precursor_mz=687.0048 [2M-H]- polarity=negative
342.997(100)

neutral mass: 344.0056
formula: C13H13ClN2O3S2
instrument: Bruker timsTOF Pro 2
collision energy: 20 eV
ccs: 242.9
